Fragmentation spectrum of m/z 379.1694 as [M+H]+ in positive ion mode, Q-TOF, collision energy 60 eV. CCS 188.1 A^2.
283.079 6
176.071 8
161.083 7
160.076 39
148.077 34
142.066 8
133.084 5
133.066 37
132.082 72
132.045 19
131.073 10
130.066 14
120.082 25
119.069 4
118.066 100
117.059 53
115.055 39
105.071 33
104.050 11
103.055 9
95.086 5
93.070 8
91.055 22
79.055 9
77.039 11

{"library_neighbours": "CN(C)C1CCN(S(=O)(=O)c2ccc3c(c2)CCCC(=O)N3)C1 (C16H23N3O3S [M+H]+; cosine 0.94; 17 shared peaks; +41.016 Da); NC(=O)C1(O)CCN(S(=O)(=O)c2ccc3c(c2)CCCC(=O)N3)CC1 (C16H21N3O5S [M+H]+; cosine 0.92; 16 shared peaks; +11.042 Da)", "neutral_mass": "378.1613", "candidate_formulas": "C19H26N2O4S (+2.1 ppm), C16H30ClF3O2S (+3.7 ppm), C9H28Cl2N10S (+6.6 ppm); 94 CHNOPSFCl formulas within 10 ppm", "formula": "C19H26N2O4S", "fragments": "160.076 C10H10NO+, 132.082 C9H10N+, 118.066 C8H8N+, 117.059 C8H7N+, 115.055 C9H7+", "diagnostic_ions": "91.055 = benzyl/tropylium", "groups": "lactam; sulfonamide; benzene ring; pyrrolidine", "smiles": "O=C1CCCc2cc(S(=O)(=O)N3CCCC3C3CCOCC3)ccc2N1"}
